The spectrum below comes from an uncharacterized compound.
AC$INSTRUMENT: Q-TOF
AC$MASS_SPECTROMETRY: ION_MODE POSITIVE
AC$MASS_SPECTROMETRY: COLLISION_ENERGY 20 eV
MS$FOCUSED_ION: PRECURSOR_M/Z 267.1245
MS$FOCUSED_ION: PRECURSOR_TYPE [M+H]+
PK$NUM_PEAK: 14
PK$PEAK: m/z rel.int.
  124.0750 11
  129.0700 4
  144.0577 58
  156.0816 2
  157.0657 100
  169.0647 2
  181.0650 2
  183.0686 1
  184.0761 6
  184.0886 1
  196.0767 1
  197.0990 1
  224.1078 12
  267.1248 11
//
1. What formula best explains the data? C15H14N4O
2. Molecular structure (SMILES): c1cccc2cccc(OCc3nnnn3C3CC3)c12
